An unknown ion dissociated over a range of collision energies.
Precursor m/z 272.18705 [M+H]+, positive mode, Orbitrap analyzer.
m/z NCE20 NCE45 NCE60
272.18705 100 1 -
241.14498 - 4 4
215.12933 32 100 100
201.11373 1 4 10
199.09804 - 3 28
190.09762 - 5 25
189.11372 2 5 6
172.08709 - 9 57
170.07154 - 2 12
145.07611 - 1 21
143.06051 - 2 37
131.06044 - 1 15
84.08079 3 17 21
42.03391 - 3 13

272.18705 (C15H22N5+) dominates at low energy and 215.12933 (C12H15N4+) at high energy.
1. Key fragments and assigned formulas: 215.12933 C12H15N4+, 201.11373 C11H13N4+, 199.09804 C11H11N4+, 172.08709 C10H10N3+, 170.07154 C10H8N3+, 143.06051 C9H7N2+, 131.06044 C8H7N2+, 84.08079 C5H10N+
2. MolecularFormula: C15H21N5
3. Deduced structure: CN1CCN(c2nc(N(C)C)c3ccccc3n2)CC1
